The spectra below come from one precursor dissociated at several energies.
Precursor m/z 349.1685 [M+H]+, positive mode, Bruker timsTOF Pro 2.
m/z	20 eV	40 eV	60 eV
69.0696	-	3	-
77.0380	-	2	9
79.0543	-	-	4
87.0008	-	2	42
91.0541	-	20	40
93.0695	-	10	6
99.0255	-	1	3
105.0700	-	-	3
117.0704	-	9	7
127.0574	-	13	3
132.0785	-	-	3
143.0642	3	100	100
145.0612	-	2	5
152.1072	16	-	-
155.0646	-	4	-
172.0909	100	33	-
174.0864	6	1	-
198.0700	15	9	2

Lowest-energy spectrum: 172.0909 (C7H14N3S+) on top. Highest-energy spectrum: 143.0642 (C6H11N2S+) on top.
{"fragments": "198.0700 C8H12N3OS+, 172.0909 C7H14N3S+, 152.1072 C9H14NO+, 143.0642 C6H11N2S+, 91.0541 C7H7+, 87.0008 C2H3N2S+", "formula": "C17H24N4O2S", "smiles": "CC(C)(C)c1nnc(CNC(=O)NC(CO)Cc2ccccc2)s1"}
